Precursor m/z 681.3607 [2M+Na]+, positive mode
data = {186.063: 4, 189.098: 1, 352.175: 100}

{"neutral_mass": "329.1852", "formula": "C17H23N5O2", "smiles": "Cn1cc(C2OCCCC2C(=O)Nc2cc(C3CC3)n(C)n2)cn1", "instrument": "Bruker timsTOF Pro 2", "collision_energy": "60 eV", "ccs": "266.1"}
